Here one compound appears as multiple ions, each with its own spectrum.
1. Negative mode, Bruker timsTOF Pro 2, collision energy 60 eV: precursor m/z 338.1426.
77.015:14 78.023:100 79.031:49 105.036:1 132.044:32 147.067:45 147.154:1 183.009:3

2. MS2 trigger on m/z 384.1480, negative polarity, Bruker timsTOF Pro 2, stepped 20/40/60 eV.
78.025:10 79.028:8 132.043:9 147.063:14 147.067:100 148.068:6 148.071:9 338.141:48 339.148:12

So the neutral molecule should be 339.1499 from 338.1426 as [M-H]-, 339.1498 from 384.1480 as [M+HCOO]-.
1. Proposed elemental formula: C18H18FN5O
2. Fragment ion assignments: from the [M+HCOO]- precursor, 338.141 C18H17FN5O-, 147.067 C7H7N4-, 147.063 C10H8F-, 79.028 C4H3N2-
3. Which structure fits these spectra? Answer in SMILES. Cc1nc2ccc(NC(=O)NC3CC(c4cccc(F)c4)C3)cn2n1
